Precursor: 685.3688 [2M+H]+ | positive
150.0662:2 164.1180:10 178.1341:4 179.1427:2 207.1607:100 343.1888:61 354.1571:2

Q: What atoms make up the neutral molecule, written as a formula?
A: C17H22N6O2
Q: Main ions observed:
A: 343.1888 C17H23N6O2+, 207.1607 C11H19N4+, 178.1341 C10H16N3+, 164.1180 C9H14N3+
Q: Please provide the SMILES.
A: CC(C)c1nnc2n1CC(CNCc1nc(-c3ccco3)no1)CC2
Q: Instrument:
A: Bruker timsTOF Pro 2
Q: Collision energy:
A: 60 eV
Q: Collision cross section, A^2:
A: 253.7
